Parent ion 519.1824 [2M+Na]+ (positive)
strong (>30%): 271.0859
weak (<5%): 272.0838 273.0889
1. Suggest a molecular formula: C13H13FN2O2
2. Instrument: Bruker timsTOF Pro 2
3. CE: 20/40/60 eV combined
4. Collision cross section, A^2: 219.8
